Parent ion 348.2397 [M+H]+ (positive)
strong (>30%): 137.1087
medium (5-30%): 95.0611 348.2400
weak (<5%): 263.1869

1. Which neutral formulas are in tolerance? C18H29N5O2 (+0.9 ppm), C15H30FN5O3 (-2.4 ppm), C18H34FNO2S (+8.6 ppm), C15H33N5O2S (-8.8 ppm), C13H27F2N9 (-9.6 ppm); 12 CHNOPSFCl formulas within 10 ppm
2. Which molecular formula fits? C18H29N5O2
3. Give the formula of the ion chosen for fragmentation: C18H30N5O2+
4. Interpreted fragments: 137.1087 C8H13N2+, 95.0611 C5H7N2+
5. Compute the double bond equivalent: 7
6. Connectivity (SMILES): COCCn1cc(C2OCCC2NCc2cn(C(C)C)nc2C)cn1
7. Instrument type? Bruker timsTOF Pro 2
8. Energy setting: 20 eV
9. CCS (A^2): 189.3
